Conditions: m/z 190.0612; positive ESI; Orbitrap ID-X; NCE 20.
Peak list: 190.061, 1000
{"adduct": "[M+H]+", "formula": "C9H7N3O2", "precursor_ion": "C9H8N3O2+"}
